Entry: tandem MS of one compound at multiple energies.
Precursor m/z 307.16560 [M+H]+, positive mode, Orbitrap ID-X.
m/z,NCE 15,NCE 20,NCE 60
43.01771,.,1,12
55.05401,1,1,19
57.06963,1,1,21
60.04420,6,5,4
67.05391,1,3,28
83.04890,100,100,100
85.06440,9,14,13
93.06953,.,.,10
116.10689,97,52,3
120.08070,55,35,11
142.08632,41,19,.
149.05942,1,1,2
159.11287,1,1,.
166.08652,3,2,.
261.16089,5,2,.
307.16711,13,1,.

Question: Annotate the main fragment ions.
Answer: 142.08632 C7H12NO2+; 120.08070 C8H10N+; 116.10689 C6H14NO+; 85.06440 C5H9O+; 83.04890 C5H7O+; 67.05391 C5H7+; 57.06963 C4H9+; 55.05401 C4H7+
Question: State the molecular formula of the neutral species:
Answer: C16H22N2O4
Question: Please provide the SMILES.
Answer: O=C(NC(C(=O)O)c1cccc(C)c1)N(C)C1CCOCC1
